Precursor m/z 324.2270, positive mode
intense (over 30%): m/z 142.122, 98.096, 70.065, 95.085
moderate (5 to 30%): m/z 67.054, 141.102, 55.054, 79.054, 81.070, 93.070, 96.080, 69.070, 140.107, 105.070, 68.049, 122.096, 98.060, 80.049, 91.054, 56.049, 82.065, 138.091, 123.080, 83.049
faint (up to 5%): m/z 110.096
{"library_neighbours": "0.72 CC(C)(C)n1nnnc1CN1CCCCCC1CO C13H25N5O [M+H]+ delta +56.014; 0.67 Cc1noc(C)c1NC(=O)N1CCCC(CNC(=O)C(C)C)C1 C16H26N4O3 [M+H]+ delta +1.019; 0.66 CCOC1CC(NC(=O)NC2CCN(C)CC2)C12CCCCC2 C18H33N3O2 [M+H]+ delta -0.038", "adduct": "[M+H]+", "neutral_mass": "323.2209", "formula": "C17H29N3O3", "diagnostic_ions": "70.065 = pyrrolinium (proline/pyrrolidine immonium)", "smiles": "CC(=O)N1CCC(NC(=O)N2CCC(C3CCOC3)C2)C(C)C1", "instrument": "Orbitrap ID-X", "collision_energy": "NCE 60"}
